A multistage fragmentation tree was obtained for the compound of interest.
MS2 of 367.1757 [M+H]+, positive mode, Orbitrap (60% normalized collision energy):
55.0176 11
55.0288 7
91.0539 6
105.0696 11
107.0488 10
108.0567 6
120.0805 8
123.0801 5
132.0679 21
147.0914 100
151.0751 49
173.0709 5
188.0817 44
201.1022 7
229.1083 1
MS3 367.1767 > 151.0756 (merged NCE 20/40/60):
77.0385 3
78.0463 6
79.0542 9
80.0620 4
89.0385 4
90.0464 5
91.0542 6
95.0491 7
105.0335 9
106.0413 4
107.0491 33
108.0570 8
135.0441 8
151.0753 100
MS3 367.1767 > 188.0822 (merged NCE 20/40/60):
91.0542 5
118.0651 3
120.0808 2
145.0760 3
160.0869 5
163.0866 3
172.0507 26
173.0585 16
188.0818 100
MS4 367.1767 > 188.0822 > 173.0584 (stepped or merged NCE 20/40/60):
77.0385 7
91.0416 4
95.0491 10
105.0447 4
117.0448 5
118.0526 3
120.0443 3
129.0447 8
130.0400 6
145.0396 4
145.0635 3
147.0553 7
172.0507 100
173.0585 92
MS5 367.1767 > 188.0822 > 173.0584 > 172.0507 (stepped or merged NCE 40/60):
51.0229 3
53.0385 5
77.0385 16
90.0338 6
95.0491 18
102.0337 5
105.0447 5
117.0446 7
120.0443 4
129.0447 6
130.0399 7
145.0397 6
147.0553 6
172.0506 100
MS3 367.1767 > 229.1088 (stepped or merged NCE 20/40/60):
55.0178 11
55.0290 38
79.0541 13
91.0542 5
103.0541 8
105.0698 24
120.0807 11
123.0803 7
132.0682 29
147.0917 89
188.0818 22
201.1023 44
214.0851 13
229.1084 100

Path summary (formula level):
C20H23N4O3+ -(C11H12N4O)-> C9H11O2+
C20H23N4O3+ -(C10H13NO2)-> C10H10N3O+ -(CH3)-> C9H7N3O+ -(H)-> C9H6N3O+
C20H23N4O3+ -(C8H10O2)-> C12H13N4O+
formula: C20H22N4O3
smiles: COc1ccc(Cc2n[nH]c(Nc3cc(C)cc(C)c3)nc2=O)cc1OC
